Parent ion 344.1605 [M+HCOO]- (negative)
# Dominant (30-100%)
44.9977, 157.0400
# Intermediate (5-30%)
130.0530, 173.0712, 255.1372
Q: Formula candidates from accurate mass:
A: C12H21F4N3O (+0.7 ppm), C12H22ClN7 (-0.7 ppm), C17H21N3O2 (-3.6 ppm), C11H26ClN3O4 (+3.7 ppm), C8H23FN7O2P (-4.0 ppm); 12 CHNOPSFCl formulas within 5 ppm
Q: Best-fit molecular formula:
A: C17H21N3O2
Q: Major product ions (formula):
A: 173.0712 C10H9N2O-; 157.0400 C9H5N2O-; 130.0530 C8H6N2-
Q: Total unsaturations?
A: 9
Q: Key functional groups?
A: amide; secondary amine; benzene ring; pyrrolidine
Q: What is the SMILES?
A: c1nc(C)oc1-c1ccc(NC(=O)CCC2CCNC2)cc1
Q: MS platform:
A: Orbitrap ID-X
Q: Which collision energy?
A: 60% (normalized)
